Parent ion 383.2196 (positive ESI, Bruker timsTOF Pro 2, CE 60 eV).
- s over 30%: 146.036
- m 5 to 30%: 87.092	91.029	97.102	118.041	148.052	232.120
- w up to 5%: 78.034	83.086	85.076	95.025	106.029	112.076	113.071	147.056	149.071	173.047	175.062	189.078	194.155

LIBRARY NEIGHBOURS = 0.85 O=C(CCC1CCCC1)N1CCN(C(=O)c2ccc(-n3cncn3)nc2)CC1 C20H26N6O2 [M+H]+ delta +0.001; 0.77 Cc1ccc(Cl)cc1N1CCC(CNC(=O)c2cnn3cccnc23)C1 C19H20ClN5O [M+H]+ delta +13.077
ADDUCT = [M+H]+
FORMULA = C20H26N6O2
SMILES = O=C(CC1CCCCC1)N1CCN(C(=O)c2ccc(-n3cncn3)nc2)CC1
